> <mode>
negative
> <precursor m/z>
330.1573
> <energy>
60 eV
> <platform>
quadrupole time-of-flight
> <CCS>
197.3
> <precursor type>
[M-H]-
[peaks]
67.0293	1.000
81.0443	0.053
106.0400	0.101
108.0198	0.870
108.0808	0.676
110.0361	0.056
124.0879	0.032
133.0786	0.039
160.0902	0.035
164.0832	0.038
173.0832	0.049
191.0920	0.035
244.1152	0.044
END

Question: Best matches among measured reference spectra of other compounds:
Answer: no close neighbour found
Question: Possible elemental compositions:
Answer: C16H21N5O3 (+0.4 ppm), C11H22ClN9O (+3.0 ppm), C13H22FN5O4 (-3.0 ppm), C9H26FN7OS2 (+6.5 ppm), C14H28F3NS2 (+9.2 ppm); 36 CHNOPSFCl formulas within 10 ppm
Question: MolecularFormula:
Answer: C16H21N5O3
Question: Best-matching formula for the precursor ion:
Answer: C16H20N5O3-
Question: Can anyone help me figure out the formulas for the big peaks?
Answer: 164.0832 C8H10N3O-, 133.0786 C8H9N2-, 124.0879 C6H10N3-, 110.0361 C4H4N3O-, 108.0198 C4H2N3O-, 106.0400 C5H4N3-, 81.0443 C4H5N2-, 67.0293 C3H3N2-
Question: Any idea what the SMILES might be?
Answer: c1cnn(C2CCCC2)c1C(=O)Nc1cnn(C(C)(C)C(=O)O)c1
